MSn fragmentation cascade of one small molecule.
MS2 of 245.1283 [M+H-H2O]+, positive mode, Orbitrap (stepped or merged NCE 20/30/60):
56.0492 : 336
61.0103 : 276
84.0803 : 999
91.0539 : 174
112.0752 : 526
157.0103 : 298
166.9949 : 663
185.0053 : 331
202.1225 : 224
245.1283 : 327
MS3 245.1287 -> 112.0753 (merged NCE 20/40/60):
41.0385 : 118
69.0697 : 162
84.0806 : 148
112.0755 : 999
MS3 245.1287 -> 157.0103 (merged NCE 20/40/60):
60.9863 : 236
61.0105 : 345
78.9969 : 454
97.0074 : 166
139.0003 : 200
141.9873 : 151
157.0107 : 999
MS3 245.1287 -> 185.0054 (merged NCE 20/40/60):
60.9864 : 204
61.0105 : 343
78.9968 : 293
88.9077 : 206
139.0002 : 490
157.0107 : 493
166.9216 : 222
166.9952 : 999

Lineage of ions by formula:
C14H17N2O2+ -(C8H7NO)-> C6H10NO+
Formula	C14H18N2O3
Smiles	C1CCC(C(=O)O)CN1C(=O)Nc1cccc(C)c1
